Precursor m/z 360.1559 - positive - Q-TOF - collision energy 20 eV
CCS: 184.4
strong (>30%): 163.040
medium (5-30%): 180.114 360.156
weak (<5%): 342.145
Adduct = [M+H]+
Formula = C18H21N3O5
Precursor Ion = C18H22N3O5+
Smiles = C1N(C(=O)c2ccc3c(c2)OCCO3)CCCC1(O)Cc1nc(C)no1
Name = 1-(2,3-dihydro-1,4-benzodioxine-6-carbonyl)-3-[(3-methyl-1,2,4-oxadiazol-5-yl)methyl]piperidin-3-ol
